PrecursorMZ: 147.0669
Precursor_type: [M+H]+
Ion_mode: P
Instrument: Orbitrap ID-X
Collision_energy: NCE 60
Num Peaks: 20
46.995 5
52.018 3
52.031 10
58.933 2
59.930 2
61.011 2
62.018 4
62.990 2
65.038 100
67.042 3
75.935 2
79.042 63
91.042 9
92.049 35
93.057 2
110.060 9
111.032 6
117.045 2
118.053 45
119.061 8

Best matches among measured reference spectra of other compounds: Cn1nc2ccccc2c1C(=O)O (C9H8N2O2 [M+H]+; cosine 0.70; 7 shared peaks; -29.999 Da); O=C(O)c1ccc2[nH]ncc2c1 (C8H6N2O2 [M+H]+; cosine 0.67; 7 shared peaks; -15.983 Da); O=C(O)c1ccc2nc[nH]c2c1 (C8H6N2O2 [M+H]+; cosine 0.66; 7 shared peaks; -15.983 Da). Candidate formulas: C7H6N4 (+2.6 ppm). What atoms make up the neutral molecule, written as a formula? C7H6N4. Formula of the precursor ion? C7H7N4+. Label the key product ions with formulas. 79.042 C5H5N+. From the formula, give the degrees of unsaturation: 7.
